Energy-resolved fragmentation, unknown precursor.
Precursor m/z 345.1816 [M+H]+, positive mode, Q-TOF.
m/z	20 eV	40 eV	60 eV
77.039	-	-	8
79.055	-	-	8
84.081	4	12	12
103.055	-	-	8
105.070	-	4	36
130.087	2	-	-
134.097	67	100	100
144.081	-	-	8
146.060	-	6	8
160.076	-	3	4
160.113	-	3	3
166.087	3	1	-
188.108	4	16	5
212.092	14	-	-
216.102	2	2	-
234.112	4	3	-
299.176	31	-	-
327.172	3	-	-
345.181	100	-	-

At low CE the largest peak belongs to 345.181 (C19H25N2O4+); by high CE, 134.097 (C9H12N+) is largest.
{"fragments": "299.176 C18H23N2O2+, 212.092 C10H14NO4+, 188.108 C12H14NO+, 134.097 C9H12N+, 105.070 C8H9+, 84.081 C5H10N+", "formula": "C19H24N2O4", "smiles": "Cc1cccc(N2CC(C(=O)NC3(C(=O)O)CCCC3)CC2=O)c1C"}
